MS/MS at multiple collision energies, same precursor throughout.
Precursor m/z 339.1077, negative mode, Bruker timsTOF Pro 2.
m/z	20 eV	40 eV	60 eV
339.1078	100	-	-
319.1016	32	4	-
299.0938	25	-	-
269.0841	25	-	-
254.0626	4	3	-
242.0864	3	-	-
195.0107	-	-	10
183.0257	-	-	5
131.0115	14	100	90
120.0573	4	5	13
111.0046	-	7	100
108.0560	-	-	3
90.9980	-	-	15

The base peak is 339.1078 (C15H14F3N4O2-) when the collision energy is low and 111.0046 (C6HF2-) when it is high.
1. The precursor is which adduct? [M-H]-
2. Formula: C15H15F3N4O2
3. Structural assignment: c1(C2CCOC2CN(C)C(=O)c2ccc(F)c(F)c2F)ncn[nH]1
4. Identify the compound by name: 2,3,4-trifluoro-N-methyl-N-{[(2S,3S)-3-(1H-1,2,4-triazol-5-yl)oxolan-2-yl]methyl}benzamide
